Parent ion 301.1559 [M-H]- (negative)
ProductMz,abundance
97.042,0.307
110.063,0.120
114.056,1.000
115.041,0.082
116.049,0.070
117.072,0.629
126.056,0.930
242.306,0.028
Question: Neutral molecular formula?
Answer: C17H22N2O3
Question: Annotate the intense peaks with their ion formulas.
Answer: 126.056 C6H8NO2-; 117.072 C9H9-; 114.056 C5H8NO2-; 110.063 C6H8NO-; 97.042 C4H5N2O-
Question: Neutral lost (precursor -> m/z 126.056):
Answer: C11H13NO
Question: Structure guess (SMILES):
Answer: O=C(CN1CCCC1C(=O)O)NCC1(c2ccccc2)CC1
Question: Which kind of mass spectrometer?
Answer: Bruker timsTOF Pro 2
Question: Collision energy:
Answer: 60 eV
Question: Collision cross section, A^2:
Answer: 175.6
